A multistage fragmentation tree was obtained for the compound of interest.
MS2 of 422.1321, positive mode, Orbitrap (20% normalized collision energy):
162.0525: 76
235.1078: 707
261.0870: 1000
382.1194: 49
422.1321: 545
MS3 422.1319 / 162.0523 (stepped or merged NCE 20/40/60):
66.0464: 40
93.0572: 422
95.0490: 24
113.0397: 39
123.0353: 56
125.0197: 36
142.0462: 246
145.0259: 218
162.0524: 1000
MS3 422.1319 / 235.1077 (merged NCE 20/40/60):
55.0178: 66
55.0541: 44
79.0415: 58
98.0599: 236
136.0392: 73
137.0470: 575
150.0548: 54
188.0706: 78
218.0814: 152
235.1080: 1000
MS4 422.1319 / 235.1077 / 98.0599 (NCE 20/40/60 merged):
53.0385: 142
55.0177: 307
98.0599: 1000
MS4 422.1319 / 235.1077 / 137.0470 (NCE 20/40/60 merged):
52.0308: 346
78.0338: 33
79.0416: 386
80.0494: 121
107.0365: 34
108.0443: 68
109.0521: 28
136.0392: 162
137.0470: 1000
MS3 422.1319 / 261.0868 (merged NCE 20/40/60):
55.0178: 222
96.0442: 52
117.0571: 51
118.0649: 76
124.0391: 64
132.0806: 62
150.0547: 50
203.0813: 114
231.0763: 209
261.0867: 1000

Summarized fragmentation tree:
C20H19F3N3O4+, minus C13H12N2O4 gives C7H7F3N+
C20H19F3N3O4+, minus C8H4F3NO gives C12H15N2O3+, minus C7H7NO2 gives C5H8NO+
C20H19F3N3O4+, minus C8H4F3NO gives C12H15N2O3+, minus C5H8NO gives C7H7NO2+
C20H19F3N3O4+, minus C7H6F3N gives C13H13N2O4+
ADDUCT: [M+H]+
FORMULA: C20H18F3N3O4
SMILES: O=C(NCC1CC(=O)N(c2ccc3c(c2)OCO3)C1)Nc1cccc(C(F)(F)F)c1
